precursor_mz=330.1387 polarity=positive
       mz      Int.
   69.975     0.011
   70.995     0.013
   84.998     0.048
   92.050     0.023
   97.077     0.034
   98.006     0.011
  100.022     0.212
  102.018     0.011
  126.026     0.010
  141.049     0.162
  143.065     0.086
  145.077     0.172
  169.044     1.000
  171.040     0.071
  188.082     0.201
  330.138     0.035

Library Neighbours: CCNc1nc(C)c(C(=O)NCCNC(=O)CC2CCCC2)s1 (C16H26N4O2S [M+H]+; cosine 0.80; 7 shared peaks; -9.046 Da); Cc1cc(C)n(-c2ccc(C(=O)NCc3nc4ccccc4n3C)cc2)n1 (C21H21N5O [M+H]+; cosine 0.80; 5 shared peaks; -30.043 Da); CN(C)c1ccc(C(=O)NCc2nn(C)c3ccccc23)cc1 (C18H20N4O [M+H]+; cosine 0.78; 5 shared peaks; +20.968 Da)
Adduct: [M+H]+
Neutral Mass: 329.1310
Formula: C16H19N5OS
Smiles: Cc1nc(N(C)C)sc1C(=O)NC(C)c1nc2ccccc2[nH]1
Instrument: Bruker timsTOF Pro 2
Collision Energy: stepped 20/40/60 eV
Ccs: 182.7
